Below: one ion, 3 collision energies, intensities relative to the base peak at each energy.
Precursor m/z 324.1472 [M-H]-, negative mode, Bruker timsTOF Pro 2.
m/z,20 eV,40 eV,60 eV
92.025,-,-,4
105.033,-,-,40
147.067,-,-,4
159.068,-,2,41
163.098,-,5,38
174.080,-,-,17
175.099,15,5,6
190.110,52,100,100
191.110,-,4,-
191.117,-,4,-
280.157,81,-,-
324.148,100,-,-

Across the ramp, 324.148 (C17H18N5O2-) is the base peak at the low end and 190.110 (C9H12N5-) at the high end.
{"fragments": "280.157 C16H18N5-; 190.110 C9H12N5-; 175.099 C9H11N4-; 174.080 C8H8N5-; 163.098 C8H11N4-; 159.068 C8H7N4-; 105.033 C7H5O-", "formula": "C17H19N5O2", "smiles": "CC(C)(C)c1nnc2ccc(NCc3ccc(C(=O)O)cc3)nn12", "name": "4-[({3-tert-butyl-[1,2,4]triazolo[4,3-b]pyridazin-6-yl}amino)methyl]benzoic acid"}
